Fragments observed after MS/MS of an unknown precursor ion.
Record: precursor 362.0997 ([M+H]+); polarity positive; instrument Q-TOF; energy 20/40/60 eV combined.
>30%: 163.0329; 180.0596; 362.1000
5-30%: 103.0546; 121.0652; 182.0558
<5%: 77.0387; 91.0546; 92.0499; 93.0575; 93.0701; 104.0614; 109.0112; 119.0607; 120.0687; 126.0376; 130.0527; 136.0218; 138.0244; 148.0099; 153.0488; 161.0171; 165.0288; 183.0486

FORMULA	C17H19N3O2S2
SMILES	CS(=O)(=O)c1ccc(C(C)Nc2ncnc3sc(C)c(C)c23)cc1
NAME	N-[1-(4-methanesulfonylphenyl)ethyl]-5,6-dimethylthieno[2,3-d]pyrimidin-4-amine
